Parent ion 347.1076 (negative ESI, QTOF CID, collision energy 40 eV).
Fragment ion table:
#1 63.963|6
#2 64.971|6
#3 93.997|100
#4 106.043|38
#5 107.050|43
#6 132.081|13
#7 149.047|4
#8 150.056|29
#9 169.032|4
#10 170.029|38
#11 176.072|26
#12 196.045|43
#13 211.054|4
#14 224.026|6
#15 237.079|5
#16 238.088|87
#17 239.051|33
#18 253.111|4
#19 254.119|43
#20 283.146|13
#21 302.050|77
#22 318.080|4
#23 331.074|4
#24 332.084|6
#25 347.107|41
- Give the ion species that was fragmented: [M-H]-
- exact_mass_neutral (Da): 348.1144
- Suggest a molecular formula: C17H20N2O4S
- DBE: 9
- Give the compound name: 3-hydroxy-4-methyl-N-{1-[3-(methylsulfamoyl)phenyl]ethyl}benzamide
- Give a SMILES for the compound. CNS(=O)(=O)c1cccc(C(C)NC(=O)c2ccc(C)c(O)c2)c1
